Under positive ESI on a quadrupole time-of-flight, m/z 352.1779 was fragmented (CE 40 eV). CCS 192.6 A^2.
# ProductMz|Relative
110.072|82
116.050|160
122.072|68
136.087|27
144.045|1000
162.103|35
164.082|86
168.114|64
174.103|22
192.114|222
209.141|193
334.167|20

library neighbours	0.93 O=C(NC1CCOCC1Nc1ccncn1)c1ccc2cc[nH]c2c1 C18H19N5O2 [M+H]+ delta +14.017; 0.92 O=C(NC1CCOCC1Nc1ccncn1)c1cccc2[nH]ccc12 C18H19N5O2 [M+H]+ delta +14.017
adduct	[M+H]+
neutral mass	351.1695
candidate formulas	C18H26ClN3O2 (-2.1 ppm), C19H21N5O2 (+3.1 ppm), C24H21N3 (-8.3 ppm); 38 CHNOPSFCl formulas within 10 ppm
formula	C19H21N5O2
precursor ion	C19H22N5O2+
fragments	209.141 C10H17N4O+, 192.114 C10H14N3O+, 168.114 C8H14N3O+, 164.082 C8H10N3O+, 144.045 C9H6NO+, 122.072 C6H8N3+, 116.050 C8H6N+, 110.072 C5H8N3+
rdbe	12
smiles	Cc1nccc(NC2COCCC2NC(=O)c2ccc3cc[nH]c3c2)n1
